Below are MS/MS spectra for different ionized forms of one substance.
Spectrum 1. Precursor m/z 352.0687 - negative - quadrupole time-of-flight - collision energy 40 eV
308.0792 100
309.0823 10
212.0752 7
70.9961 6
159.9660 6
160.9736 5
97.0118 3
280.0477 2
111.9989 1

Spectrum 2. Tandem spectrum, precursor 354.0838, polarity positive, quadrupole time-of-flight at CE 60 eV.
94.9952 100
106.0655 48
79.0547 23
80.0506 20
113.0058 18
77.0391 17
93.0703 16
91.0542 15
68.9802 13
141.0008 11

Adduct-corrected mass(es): 353.0760 from 352.0687 as [M-H]-; 353.0765 from 354.0838 as [M+H]+.
Assigned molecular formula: C16H19NO4S2. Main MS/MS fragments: from the [M-H]- precursor, 308.0792 C15H18NO2S2-; 212.0752 C10H14NO2S-; 160.9736 C5H5O2S2-; 159.9660 C5H4O2S2-. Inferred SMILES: Cc1cc(S(=O)(=O)N2CC3C4C=CC(CC4)C3C2)sc1C(=O)O.
